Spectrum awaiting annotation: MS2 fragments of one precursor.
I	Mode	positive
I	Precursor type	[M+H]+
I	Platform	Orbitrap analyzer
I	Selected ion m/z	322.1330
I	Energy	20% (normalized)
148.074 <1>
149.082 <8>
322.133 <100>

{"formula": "C14H19N5O2S", "groups": "sulfonamide, piperazine, pyrazole", "smiles": "Cc1cc2c(N3CCN(S(=O)(=O)C4CC4)CC3)nccn2n1"}
